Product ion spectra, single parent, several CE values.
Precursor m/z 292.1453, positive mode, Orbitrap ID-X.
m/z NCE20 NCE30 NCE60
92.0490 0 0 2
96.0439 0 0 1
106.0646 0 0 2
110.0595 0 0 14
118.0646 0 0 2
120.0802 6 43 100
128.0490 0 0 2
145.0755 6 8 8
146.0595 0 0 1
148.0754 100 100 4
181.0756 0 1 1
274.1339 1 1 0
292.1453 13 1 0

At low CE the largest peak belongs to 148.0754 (C9H10NO+); by high CE, 120.0802 (C8H10N+) is largest.
1. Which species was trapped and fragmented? [M+H]+
2. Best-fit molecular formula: C18H17N3O
3. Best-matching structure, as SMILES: O=C(CCCc1ccccn1)Nc1cnc2ccccc2c1
